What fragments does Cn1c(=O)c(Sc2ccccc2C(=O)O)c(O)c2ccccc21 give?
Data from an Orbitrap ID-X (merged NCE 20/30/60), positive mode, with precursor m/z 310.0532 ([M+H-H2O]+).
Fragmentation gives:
Dominant, above 30% of base peak: 310.0531 [C17H12NO3S+]; 177.0003 [C9H5O2S+]; 134.0596 [C8H8NO+]; 91.0538. Intermediate, 5-30%: 282.0579 [C16H12NO2S+]; 266.0631 [C16H12NOS+]; 254.0632 [C15H12NOS+]; 174.0546 [C10H8NO2+]; 137.0051 [C7H5OS+]; 121.0103 [C7H5S+]; 116.0491 [C8H6N+]; 106.0648; 105.0695; 79.0537 [C6H7+]; 79.0210.
